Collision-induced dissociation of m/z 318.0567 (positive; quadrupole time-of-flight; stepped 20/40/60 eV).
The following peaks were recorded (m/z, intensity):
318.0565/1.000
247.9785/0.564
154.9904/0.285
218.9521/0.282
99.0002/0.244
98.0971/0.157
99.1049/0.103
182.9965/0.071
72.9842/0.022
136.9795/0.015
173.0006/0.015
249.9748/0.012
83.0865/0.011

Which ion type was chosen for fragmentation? [M+H]+. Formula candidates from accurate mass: C16H9F2NO4 (-1.7 ppm), C13H16ClNO4S (+1.8 ppm), C9H9F2N7O2S (-3.9 ppm), C17H8ClN5 (+8.2 ppm); 73 CHNOPSFCl formulas within 10 ppm. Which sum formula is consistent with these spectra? C13H16ClNO4S. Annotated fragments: 247.9785 C8H7ClNO4S+, 218.9521 C7H4ClO4S+, 154.9904 C7H4ClO2+, 99.1049 C6H13N+, 98.0971 C6H12N+. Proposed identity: 2-chloro-4-[(3,3-dimethylpyrrolidin-1-yl)sulfonyl]benzoic acid. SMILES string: CC1(C)CCN(S(=O)(=O)c2ccc(C(=O)O)c(Cl)c2)C1.
